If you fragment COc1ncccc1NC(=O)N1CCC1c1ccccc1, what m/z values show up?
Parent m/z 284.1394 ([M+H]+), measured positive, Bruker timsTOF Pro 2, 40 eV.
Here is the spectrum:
151.0511 100
136.0276 51
123.0562 10
119.0250 4
95.0613 3
92.0380 3
91.0298 2
